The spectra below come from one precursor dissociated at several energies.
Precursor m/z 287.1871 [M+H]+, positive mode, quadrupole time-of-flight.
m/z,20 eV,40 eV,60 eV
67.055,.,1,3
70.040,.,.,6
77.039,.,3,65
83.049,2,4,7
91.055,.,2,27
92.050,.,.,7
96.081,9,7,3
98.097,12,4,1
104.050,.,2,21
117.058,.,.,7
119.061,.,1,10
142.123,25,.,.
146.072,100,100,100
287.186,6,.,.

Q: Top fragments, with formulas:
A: 146.072 C8H8N3+; 142.123 C8H16NO+; 98.097 C6H12N+; 77.039 C6H5+
Q: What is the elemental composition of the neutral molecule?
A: C16H22N4O
Q: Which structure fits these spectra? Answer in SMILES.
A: CCOC1CC(CNCc2nncn2-c2ccccc2)C1
